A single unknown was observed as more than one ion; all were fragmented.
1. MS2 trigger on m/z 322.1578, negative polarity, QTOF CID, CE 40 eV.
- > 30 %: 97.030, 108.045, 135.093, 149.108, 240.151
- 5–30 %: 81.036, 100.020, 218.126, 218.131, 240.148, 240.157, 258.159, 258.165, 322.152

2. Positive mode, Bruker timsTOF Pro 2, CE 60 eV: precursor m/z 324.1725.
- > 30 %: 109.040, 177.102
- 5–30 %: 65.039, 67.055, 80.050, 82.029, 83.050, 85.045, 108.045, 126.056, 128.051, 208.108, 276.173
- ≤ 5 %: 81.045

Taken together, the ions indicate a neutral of 323.1651 from 322.1578 as [M-H]-, 323.1652 from 324.1725 as [M+H]+.
{"formula": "C16H22FN3O3", "fragments": "from the [M+H]+ precursor, 208.108 C10H14N3O2+; 177.102 C10H13N2O+; 109.040 C5H5N2O+; 83.050 C5H7O+; 82.029 C4H4NO+", "smiles": "Cn1nc(C2CCCC2)cc1C(=O)N1CCC(C(F)C(=O)O)C1", "name": "2-[1-(3-cyclopentyl-1-methyl-1H-pyrazole-5-carbonyl)pyrrolidin-3-yl]-2-fluoroacetic acid"}
